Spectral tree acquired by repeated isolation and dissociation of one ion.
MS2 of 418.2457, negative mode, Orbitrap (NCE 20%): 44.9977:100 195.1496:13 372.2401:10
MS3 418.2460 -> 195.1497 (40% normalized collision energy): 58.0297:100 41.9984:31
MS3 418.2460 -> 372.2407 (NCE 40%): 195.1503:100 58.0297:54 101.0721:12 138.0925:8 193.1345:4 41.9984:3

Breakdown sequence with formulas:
C21H32N5O4- -(C10H13N3O3)-> C11H19N2O-
C21H32N5O4- -(CH2O2)-> C20H30N5O2-
adduct: [M+HCOO]-
formula: C20H31N5O2
smiles: CC(=O)N1CCN(C(=O)NCc2cnc3n2CCCC3)CC12CCCCC2
